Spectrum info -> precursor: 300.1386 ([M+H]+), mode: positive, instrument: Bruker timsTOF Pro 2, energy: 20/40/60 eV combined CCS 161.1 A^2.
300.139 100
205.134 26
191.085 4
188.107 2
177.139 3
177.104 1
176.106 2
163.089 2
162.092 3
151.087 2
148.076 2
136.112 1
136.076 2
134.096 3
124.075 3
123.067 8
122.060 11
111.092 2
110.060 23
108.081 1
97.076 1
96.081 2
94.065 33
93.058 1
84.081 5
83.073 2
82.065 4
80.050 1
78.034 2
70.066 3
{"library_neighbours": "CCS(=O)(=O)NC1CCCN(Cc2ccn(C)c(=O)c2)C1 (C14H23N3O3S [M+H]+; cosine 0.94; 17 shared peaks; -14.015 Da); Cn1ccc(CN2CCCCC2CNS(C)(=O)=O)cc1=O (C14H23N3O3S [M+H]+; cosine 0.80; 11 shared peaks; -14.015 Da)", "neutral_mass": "299.1304", "formula": "C13H21N3O3S", "precursor_ion": "C13H22N3O3S+", "fragments": "205.134 C12H17N2O+; 123.067 C7H9NO+; 122.060 C7H8NO+; 110.060 C6H8NO+; 94.065 C6H8N+", "diagnostic_ions": "84.081 = tetrahydropyridinium (piperidine type)", "smiles": "Cn1ccc(CN2CCCC(NS(C)(=O)=O)C2)cc1=O", "name": "N-{1-[(1-methyl-2-oxo-1,2-dihydropyridin-4-yl)methyl]piperidin-3-yl}methanesulfonamide"}
